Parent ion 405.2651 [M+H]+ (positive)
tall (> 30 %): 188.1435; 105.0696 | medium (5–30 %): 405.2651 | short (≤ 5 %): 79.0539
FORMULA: C25H32N4O
FRAGMENTS: 188.1435 C13H18N+; 105.0696 C8H9+
RDBE: 12
SMILES: Cc1ccccc1CN1CCC(N2CCC(n3c(=O)[nH]c4ccccc43)CC2)CC1
NAME: TBPB
INSTRUMENT: Orbitrap ID-X
COLLISION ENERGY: NCE 20/30/60 merged
